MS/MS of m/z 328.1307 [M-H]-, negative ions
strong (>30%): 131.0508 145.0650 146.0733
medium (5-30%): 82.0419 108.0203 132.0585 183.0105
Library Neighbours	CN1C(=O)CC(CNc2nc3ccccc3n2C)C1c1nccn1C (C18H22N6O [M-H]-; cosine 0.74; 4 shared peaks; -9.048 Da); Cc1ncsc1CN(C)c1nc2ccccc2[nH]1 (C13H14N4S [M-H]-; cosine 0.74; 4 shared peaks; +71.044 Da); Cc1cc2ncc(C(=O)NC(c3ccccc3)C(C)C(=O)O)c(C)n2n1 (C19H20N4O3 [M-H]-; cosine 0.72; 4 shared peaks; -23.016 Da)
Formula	C17H19N3O4
Smiles	COc1cc(C2(C(=O)Nc3ccn(CC(=O)O)n3)CC2)ccc1C
Instrument	Bruker timsTOF Pro 2
Collision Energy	60 eV
Ccs	177.6
